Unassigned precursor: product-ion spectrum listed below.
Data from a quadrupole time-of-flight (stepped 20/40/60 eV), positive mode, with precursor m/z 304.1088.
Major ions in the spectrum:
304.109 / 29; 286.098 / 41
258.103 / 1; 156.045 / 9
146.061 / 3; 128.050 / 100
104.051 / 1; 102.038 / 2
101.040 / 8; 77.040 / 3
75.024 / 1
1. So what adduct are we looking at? [M+H]+
2. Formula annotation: C18H13N3O2
3. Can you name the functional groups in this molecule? amide, lactam, benzene ring, pyridine
4. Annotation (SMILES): O=C1Cc2cc(NC(=O)c3ccc4ccccc4n3)ccc2N1
